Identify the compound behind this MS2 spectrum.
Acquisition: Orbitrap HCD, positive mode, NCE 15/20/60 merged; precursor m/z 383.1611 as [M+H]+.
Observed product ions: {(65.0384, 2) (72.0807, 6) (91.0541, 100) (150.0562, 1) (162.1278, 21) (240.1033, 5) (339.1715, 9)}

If [M+H]+ is correct, the neutral compound is 383.1611 - 1.0073 = 382.1538 Da.
Only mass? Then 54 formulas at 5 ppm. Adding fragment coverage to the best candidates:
C16H25F3N2O3S +0.1 ppm, 100%
C18H23FN2O6 -0.5 ppm, 100%
C14H22N8O3S +0.7 ppm, 100%
C11H20F2N8O5 +3.5 ppm, 100%
Tie-break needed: C18H23FN2O6 = C14H22N8O3S on fragment coverage. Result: C18H23FN2O6 (-0.5 ppm, RDBE 8).
My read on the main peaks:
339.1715 C17H24FN2O4+, loss of carbon dioxide (CO2)
162.1278 C11H16N+, loss of C7H8FNO6
91.0541 C7H7+, loss of C11H17FN2O6; benzyl/tropylium
72.0807 C4H10N+, loss of C14H14FNO6; valine immonium
Here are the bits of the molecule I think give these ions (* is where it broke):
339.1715 *CC(NC(=O)C(NC(=O)OCc1ccccc1)C(C)C)C(=O)CF
91.0541 *Cc1ccccc1
72.0807 *NC(*)C(C)C
Match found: C18H23FN2O6 / CC(C)C(NC(=O)OCc1ccccc1)C(=O)NC(CC(=O)O)C(=O)CF
